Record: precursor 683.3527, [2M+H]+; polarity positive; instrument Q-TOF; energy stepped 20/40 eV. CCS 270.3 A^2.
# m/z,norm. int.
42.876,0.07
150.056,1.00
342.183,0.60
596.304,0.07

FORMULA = C19H23N3O3
SMILES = Cc1ccn(CC(=O)Nc2ccc(NC3CCOCC3)cc2)c(=O)c1
